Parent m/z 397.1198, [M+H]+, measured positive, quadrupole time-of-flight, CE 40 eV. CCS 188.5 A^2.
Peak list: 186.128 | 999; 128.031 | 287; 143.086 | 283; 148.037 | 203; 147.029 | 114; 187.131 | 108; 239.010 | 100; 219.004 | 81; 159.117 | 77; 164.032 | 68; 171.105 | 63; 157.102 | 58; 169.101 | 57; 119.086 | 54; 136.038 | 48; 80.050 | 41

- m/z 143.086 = C11H11+
- So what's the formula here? C19H19F3N2O2S
- Groups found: sulfonamide, benzene ring, pyridine, trifluoromethyl
- Best-matching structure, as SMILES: Cc1cc(C)cc(C2=CCN(S(=O)(=O)c3cccnc3C(F)(F)F)CC2)c1
